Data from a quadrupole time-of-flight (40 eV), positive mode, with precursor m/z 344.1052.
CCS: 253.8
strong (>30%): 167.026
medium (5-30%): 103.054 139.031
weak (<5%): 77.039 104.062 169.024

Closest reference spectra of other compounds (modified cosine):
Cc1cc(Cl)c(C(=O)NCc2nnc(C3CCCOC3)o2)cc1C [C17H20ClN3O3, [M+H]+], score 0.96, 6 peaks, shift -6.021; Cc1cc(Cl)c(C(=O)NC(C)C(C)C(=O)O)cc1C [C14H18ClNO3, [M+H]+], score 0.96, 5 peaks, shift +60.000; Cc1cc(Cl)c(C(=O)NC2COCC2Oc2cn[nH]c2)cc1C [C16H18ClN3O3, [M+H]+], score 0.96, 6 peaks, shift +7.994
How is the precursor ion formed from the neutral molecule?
[M+H]+
Neutral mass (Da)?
343.0975
Which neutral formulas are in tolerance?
C19H18ClNO3 (+1.2 ppm), C12H14F5N3O3 (+7.0 ppm), C16H22ClNO3S (-8.7 ppm), C13H16F2N5O2P (-8.9 ppm); 80 CHNOPSFCl formulas within 10 ppm
MolecularFormula:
C19H18ClNO3
Main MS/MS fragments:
167.026 C9H8ClO+; 139.031 C8H8Cl+; 103.054 C8H7+
functional_groups:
carboxylic acid; amide; benzene ring; aryl chloride
Canonical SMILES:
Cc1cc(Cl)c(C(=O)N2CCC(C(=O)O)c3ccccc32)cc1C
